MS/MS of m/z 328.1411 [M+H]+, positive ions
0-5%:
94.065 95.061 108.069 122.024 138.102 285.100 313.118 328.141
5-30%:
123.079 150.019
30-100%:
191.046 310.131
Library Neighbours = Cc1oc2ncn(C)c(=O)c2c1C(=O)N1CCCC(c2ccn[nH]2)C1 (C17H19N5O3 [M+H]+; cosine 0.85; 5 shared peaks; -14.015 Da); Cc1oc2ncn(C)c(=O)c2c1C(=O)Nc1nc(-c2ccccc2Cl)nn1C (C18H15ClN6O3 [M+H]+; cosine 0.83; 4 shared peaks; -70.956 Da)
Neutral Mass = 327.1331
Candidate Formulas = C13H26FNO3S2 (0.0 ppm), C16H17N5O3 (+2.1 ppm), C13H21N5O3S (-8.2 ppm); 41 CHNOPSFCl formulas within 10 ppm
Formula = C16H17N5O3
Rdbe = 11
Smiles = Cc1oc2ncn(C)c(=O)c2c1C(=O)Nc1ccc(N(C)C)nc1
Instrument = Bruker timsTOF Pro 2
Collision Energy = 40 eV
Ccs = 177.4
